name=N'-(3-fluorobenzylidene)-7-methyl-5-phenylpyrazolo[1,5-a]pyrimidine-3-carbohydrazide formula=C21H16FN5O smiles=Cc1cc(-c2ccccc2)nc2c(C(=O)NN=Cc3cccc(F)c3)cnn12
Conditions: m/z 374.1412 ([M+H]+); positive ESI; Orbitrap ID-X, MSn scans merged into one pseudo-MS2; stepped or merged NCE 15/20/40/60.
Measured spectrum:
strong (>30%): 236.0818 [C14H10N3O+]
medium (5-30%): 67.0290 115.0541 140.0493 145.0646 154.0649 155.0602 181.0759 193.0633 [C12H7N3+] 208.0869 [C13H10N3+] 226.0975 374.1381
weak (<5%): 65.0133 104.0494 [C7H6N+] 128.0619
